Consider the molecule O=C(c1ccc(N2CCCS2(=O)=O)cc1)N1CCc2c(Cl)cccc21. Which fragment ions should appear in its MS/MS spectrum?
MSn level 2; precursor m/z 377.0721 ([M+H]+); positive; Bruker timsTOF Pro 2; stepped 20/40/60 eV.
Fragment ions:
# strong (above 30% of base peak)
132.045 [C8H6NO+] / 224.039 [C10H10NO3S+] / 377.073 [C18H18ClN2O3S+]
# medium (5-30%)
104.050 [C7H6N+]
# weak (below 5%)
77.039 [C6H5+] / 78.034 / 117.058 [C8H7N+] / 160.076 [C10H10NO+]
